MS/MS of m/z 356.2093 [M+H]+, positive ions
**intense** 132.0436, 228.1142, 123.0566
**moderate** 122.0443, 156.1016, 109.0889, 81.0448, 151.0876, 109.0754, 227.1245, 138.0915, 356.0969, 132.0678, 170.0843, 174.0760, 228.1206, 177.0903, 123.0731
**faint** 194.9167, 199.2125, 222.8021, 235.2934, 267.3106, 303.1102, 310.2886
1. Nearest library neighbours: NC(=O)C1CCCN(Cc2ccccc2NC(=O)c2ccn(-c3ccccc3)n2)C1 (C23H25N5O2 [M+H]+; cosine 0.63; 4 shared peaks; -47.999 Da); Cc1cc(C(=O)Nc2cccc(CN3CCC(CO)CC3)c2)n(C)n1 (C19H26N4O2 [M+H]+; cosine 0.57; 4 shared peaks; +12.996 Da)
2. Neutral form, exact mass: 355.2008
3. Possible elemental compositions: C19H25N5O2 (+3.4 ppm), C12H30FN7S2 (+9.0 ppm), C13H30ClN5O4 (+9.5 ppm); 31 CHNOPSFCl formulas within 10 ppm
4. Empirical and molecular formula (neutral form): C19H25N5O2
5. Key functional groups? amide, tertiary amine, benzene ring, piperidine, pyrazole
6. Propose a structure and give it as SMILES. CCn1ccc(C(=O)Nc2ccccc2CN2CCCC(C(N)=O)C2)n1
7. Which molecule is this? 1-{[2-(1-ethyl-1H-pyrazole-3-amido)phenyl]methyl}piperidine-3-carboxamide
8. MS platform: Bruker timsTOF Pro 2
9. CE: 40 eV
10. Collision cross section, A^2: 187.7
